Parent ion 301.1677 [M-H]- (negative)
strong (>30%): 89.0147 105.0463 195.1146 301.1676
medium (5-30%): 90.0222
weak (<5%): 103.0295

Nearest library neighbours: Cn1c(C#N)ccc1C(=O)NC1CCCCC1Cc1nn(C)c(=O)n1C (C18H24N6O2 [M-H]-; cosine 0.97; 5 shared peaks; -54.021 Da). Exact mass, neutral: 302.1743. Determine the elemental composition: C16H22N4O2. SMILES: Cn1c(C#N)ccc1C(=O)NC1CCCC1N1CCC(O)C1. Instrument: Bruker timsTOF Pro 2. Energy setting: stepped 20/40/60 eV. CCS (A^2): 173.6.
